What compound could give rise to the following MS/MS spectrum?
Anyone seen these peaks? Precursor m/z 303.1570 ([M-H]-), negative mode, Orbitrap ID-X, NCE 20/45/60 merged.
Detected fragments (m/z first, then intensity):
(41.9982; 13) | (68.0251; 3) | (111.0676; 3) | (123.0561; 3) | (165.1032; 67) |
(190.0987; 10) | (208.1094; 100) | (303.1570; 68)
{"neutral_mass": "304.1648", "fragments": "208.1094 C10H14N3O2-, 190.0987 C10H12N3O-, 165.1032 C9H13N2O-, 111.0676 C4H7N4-, 41.9982 CNO-", "diagnostic_ions": "41.9982 = cyanate", "formula": "C14H20N6O2", "smiles": "Cc1nc(C(C)(C)C)[nH]c(=O)c1C(=O)NC(C)c1ncn[nH]1"}
